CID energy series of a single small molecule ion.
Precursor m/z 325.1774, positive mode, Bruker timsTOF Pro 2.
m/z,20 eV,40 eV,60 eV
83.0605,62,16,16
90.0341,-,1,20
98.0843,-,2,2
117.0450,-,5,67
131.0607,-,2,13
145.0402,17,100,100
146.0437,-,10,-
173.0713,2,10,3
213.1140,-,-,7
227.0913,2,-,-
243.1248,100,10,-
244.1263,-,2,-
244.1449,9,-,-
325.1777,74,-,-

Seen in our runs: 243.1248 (C13H15N4O+) tops the low-energy scan, 145.0402 (C8H5N2O+) tops the high-energy scan.
Adduct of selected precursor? [M+H]+
What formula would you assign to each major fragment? 243.1248 C13H15N4O+, 145.0402 C8H5N2O+, 131.0607 C8H7N2+, 117.0450 C7H5N2+, 90.0341 C6H4N+, 83.0605 C4H7N2+
Top-ranked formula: C17H20N6O
Output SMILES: c12cn[nH]c1ccc(C(=O)N1CCN(C)C(c3nccn3C)C1)c2
